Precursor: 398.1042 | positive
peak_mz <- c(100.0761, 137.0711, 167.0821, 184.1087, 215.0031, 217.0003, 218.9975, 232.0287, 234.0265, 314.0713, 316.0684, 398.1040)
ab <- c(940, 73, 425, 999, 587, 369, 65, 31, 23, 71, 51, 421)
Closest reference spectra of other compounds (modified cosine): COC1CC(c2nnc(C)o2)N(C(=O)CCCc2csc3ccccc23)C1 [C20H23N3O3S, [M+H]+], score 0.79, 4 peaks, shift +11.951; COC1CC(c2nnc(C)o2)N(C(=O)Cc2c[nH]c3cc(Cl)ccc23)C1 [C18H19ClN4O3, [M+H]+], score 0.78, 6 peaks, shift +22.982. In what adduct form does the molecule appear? [M+H]+. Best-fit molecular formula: C18H21Cl2N3O3. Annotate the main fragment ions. 215.0031 C10H9Cl2O+; 184.1087 C8H14N3O2+; 167.0821 C8H11N2O2+; 137.0711 C7H9N2O+; 100.0761 C5H10NO+. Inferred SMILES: c1cc(Cl)c(Cl)cc1CCCC(=O)NC1(c2nc(C)no2)CCOCC1. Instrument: Bruker timsTOF Pro 2. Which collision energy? 20 eV. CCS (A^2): 178.7.
